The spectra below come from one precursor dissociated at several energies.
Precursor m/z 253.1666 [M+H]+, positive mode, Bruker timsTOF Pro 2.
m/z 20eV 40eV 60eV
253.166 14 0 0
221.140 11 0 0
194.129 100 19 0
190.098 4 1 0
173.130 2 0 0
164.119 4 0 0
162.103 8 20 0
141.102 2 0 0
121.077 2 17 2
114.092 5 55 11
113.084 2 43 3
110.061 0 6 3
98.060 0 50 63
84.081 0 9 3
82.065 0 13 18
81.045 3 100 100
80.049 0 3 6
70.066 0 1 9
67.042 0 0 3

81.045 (C4H5N2+) becomes the base peak at high energy, while 194.129 (C10H16N3O+) holds that role at low energy.
- Label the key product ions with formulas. 221.140 C11H17N4O+; 194.129 C10H16N3O+; 162.103 C9H12N3+; 121.077 C7H9N2+; 114.092 C6H12NO+; 98.060 C5H8NO+; 82.065 C5H8N+; 81.045 C4H5N2+
- Neutral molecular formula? C12H20N4O2
- Structural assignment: CNC(=O)C1(COC)CCCN1Cc1cc[nH]n1
